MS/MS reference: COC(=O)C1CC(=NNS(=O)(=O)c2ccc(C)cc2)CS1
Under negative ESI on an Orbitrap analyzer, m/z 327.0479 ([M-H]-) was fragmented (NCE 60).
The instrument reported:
63.962 100
155.016 82
91.055 40
107.050 9
